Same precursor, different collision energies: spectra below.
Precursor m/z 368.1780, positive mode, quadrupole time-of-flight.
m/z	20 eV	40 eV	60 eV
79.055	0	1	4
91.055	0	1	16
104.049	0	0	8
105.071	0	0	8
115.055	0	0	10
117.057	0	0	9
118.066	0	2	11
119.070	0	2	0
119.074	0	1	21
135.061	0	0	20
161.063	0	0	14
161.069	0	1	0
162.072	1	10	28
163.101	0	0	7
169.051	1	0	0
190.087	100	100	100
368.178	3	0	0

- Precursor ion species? [M+H]+
- Major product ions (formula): 190.087 C11H12NO2+; 162.072 C10H9FN+; 161.063 C10H8FN+; 118.066 C8H8N+
- Provide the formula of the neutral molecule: C21H22FN3O2
- Putative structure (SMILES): C1CN(c2ccc(C(=O)NCCc3c[nH]c4cc(F)ccc34)cc2)CCO1
